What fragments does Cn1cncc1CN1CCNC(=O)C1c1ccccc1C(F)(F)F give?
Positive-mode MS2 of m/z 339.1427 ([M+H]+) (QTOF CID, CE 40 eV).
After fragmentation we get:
#mass/charge | Rel. Int.
229.0951 | 1000
95.0606 | 571
83.0604 | 527
200.0683 | 219
189.0825 | 205
257.0897 | 103
209.0889 | 97
237.0835 | 85
180.0623 | 83
339.1438 | 52
148.0562 | 41
223.0673 | 39
159.0418 | 36
217.0770 | 34
153.0507 | 34
182.0784 | 32
CCS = 170.3
